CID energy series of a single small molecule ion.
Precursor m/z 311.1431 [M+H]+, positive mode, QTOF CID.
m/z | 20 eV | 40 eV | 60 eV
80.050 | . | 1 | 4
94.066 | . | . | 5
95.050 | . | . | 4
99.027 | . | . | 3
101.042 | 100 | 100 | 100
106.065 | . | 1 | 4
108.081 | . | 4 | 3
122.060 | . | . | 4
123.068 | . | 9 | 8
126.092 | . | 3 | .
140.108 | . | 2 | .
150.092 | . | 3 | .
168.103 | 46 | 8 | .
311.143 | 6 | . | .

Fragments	168.103 C9H14NO2+; 101.042 C5H9S+
Formula	C15H22N2O3S
Smiles	Cc1ccc(C2CN(C(=O)NC3CCCSC3)CCO2)o1
